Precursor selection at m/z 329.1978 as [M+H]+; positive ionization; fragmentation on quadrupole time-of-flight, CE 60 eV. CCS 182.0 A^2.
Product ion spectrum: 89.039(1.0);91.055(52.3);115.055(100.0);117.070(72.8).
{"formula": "C18H24N4O2", "smiles": "CCn1c(C2CC(OC)CN2CC=Cc2ccccc2)n[nH]c1=O", "name": "4-ethyl-3-[(2S,4S)-4-methoxy-1-(3-phenylprop-2-en-1-yl)pyrrolidin-2-yl]-4,5-dihydro-1H-1,2,4-triazol-5-one"}
